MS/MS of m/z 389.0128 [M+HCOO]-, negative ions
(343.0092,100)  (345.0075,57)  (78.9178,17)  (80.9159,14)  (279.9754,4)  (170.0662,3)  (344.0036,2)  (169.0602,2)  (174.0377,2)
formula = C13H14BrFN2O3
precursor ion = C14H15BrFN2O5-
neutral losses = CH2O2 (formic acid from the adduct) to 343.0092
rdbe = 7
smiles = C1CCC(O)(C(N)=O)CN1C(=O)c1cc(F)ccc1Br
instrument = Bruker timsTOF Pro 2
collision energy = 20/40/60 eV combined
ccs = 172.5
